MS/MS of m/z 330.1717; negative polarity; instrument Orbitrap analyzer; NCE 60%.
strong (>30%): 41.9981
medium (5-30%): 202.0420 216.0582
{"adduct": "[M-H]-", "neutral_mass": "331.1784", "formula": "C19H25NO4", "diagnostic_ions": "41.9981 = cyanate", "smiles": "C(=O)(O)C1CC2(CC(NC(=O)c3ccccc3C(C)C)CCO2)C1"}
